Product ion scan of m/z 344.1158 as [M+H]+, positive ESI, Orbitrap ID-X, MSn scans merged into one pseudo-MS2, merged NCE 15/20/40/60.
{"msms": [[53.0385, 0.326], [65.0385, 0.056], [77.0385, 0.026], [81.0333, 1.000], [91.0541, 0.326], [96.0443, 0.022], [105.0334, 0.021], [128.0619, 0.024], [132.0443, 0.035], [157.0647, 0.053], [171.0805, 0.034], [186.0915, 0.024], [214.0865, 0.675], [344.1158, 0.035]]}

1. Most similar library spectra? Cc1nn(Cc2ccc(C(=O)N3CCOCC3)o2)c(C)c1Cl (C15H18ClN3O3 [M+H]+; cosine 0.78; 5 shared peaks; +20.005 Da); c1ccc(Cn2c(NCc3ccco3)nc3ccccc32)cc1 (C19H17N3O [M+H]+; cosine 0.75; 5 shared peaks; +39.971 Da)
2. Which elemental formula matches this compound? C18H18ClN3O2
3. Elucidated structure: Cc1nn(Cc2ccc(C(=O)NCc3ccccc3)o2)c(C)c1Cl
4. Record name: N-benzyl-5-[(4-chloro-3,5-dimethyl-1H-pyrazol-1-yl)methyl]-2-furamide
